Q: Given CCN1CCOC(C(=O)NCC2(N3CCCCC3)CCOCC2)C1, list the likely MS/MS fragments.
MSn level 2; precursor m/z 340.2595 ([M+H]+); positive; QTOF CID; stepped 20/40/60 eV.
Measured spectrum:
SMALL, <5%: 97.0651; 159.1130; 225.1601 | MEDIUM, 5-30%: 84.0816; 86.0972 | LARGE, >30%: 114.0920; 255.1712; 340.2612
CCS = 185.2
